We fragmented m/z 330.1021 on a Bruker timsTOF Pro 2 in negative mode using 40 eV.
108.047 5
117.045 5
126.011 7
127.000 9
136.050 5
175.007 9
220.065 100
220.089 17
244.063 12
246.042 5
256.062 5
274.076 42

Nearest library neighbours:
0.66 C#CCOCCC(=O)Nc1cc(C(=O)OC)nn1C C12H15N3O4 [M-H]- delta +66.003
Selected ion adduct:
[M-H]-
Possible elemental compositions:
C10H17F4N5OS (+1.2 ppm), C17H18ClN3O2 (+1.9 ppm), C13H16F3N5S (+4.6 ppm); 59 CHNOPSFCl formulas within 10 ppm
Neutral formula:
C17H18ClN3O2
Substructure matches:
amide, benzene ring, pyrazole, aryl chloride, alkyne
Give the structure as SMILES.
C#CCOCCC(=O)Nc1c(C)c(C)nn1-c1ccc(Cl)cc1
